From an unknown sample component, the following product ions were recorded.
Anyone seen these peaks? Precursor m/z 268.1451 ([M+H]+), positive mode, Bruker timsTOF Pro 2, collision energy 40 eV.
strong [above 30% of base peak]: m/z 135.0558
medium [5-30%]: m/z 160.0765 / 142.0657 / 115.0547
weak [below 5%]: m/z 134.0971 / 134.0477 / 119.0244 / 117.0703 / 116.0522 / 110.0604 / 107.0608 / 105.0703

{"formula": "C16H17N3O", "smiles": "Cc1cnccc1NC(=O)N1CCc2ccccc2C1"}
